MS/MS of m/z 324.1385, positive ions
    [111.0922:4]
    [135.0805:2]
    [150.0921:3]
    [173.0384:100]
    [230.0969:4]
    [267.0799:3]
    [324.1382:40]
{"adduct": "[M+H]+", "neutral_mass": "323.1304", "candidate_formulas": "C12H19F6NO2 (-2.4 ppm), C15H21N3O3S (+2.7 ppm), C14H23ClFNO4 (+3.9 ppm), C10H22ClN7OS (+5.3 ppm); 42 CHNOPSFCl formulas within 10 ppm", "formula": "C15H21N3O3S", "precursor_ion": "C15H22N3O3S+", "fragments": "230.0969 C9H16N3O2S+; 150.0921 C9H12NO+; 111.0922 C6H11N2+", "groups": "sulfonamide; benzene ring; pyrazole", "smiles": "Cc1nn(C)c(C)c1S(=O)(=O)NC(C)COc1ccccc1", "instrument": "Bruker timsTOF Pro 2", "collision_energy": "20 eV", "ccs": "166.6"}
